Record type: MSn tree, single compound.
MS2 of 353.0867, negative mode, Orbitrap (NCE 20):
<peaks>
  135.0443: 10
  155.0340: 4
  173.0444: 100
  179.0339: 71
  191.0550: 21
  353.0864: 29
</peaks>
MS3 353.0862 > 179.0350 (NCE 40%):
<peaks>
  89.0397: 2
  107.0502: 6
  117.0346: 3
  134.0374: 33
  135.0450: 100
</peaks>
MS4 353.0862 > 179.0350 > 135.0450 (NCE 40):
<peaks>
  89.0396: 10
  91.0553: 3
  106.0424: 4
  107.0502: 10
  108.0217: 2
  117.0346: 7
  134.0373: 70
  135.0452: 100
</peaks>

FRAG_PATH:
C16H17O9- -(C7H10O5)-> C9H7O4- -(CO2)-> C8H7O2-
Adduct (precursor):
[M-H]-
Neutral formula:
C16H18O9
Chemical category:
Alcohols and polyols
Biosynthetic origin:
Shikimates and Phenylpropanoids / Phenylpropanoids (C6-C3) / Cinnamic acids and derivatives
SMILES:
c1cc(O)c(O)cc1C=CC(=O)OC1C(O)CC(O)(C(=O)O)CC1O
Proposed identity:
Cryptochlorogenic acid
Organisms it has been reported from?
Prunus domestica, Morus alba, Cynara cardunculus and others
